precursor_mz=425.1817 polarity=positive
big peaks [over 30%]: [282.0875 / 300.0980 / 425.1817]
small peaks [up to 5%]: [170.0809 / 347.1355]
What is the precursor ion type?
[M+H]+
Candidate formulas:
C22H24N4O5 (-0.6 ppm), C15H30ClN6O4P (-2.5 ppm), C14H29Cl2F3N6O (+2.9 ppm), C11H27ClF2N8O5 (-4.0 ppm); 80 CHNOPSFCl formulas within 5 ppm
Elemental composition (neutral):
C22H24N4O5
Write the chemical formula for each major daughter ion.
300.0980 C15H14N3O4+; 282.0875 C15H12N3O3+
Structure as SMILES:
COC(=O)C1CCN(C(=O)c2cn(C)c3c(=O)n(Cc4ccccc4)c(=O)[nH]c23)CC1
MS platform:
Orbitrap ID-X
Energy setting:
NCE 20
